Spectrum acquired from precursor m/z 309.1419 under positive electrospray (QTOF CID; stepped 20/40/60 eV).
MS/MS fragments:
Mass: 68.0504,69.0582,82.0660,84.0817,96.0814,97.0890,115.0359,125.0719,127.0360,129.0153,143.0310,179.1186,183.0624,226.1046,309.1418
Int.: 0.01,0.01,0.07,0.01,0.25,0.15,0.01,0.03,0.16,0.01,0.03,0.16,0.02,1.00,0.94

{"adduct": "[M+H]+", "neutral_mass": "308.1336", "candidate_formulas": "C16H18F2N2O2 (+3.2 ppm), C15H20N2O5 (-8.4 ppm), C11H16F4N6 (-8.5 ppm); 34 CHNOPSFCl formulas within 10 ppm", "formula": "C16H18F2N2O2", "precursor_ion": "C16H19F2N2O2+", "fragments": "226.1046 C12H14F2NO+; 127.0360 C7H5F2+; 96.0814 C6H10N+", "groups": "tertiary amine; benzene ring; piperidine; aryl fluoride", "smiles": "Cc1cc(CN2CCC(Oc3ccc(F)cc3F)CC2)no1"}
